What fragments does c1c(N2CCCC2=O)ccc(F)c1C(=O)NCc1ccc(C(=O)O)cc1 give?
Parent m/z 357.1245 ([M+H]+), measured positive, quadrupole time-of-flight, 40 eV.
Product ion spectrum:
>30%: m/z 206.0620 135.0446 107.0494
5-30%: m/z 339.1151 311.1191 204.0460 178.0674 119.0496 91.0545
<5%: m/z 150.0354 77.0385
